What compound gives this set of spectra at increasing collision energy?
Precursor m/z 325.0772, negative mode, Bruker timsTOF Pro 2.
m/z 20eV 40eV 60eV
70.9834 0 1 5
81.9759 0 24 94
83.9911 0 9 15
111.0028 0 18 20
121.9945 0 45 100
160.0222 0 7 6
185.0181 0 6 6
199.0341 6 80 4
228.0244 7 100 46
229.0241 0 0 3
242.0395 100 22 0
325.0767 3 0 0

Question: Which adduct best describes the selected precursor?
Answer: [M-H]-
Question: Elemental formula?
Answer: C16H14N4O2S
Question: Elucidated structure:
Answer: C=CCNC(=O)Cn1cnc2c(-c3ccccc3)nsc2c1=O
